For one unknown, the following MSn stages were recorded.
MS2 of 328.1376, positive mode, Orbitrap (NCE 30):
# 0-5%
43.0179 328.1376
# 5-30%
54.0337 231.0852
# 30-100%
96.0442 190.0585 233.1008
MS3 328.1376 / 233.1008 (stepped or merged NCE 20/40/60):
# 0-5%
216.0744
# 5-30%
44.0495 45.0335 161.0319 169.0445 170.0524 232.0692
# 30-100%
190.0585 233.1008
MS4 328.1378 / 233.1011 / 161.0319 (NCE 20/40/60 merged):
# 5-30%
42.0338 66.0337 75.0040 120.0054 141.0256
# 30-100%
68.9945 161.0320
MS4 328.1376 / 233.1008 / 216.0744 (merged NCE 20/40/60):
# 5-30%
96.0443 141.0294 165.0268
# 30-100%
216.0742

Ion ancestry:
C14H17F3N5O+, minus C5H5NO gives C9H12F3N4+, minus C3H8N2 gives C6H4F3N2+
C14H17F3N5O+, minus C5H5NO gives C9H12F3N4+, minus H3N gives C9H9F3N3+
Question: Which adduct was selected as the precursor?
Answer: [M+H]+
Question: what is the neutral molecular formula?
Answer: C14H16F3N5O
Question: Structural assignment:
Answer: Cc1oncc1CN1CCN(c2nccc(C(F)(F)F)n2)CC1
Question: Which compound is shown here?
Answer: 2-{4-[(5-methyl-1,2-oxazol-4-yl)methyl]piperazin-1-yl}-4-(trifluoromethyl)pyrimidine
